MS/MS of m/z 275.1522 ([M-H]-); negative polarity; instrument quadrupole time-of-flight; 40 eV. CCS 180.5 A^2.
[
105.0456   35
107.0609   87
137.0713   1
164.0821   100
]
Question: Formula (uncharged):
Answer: C14H20N4O2
Question: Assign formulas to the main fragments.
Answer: 164.0821 C8H10N3O-; 107.0609 C6H7N2-; 105.0456 C6H5N2-
Question: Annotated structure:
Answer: CN(CCC(=O)NC1CC1)C(=O)c1n[nH]c2c1CCC2
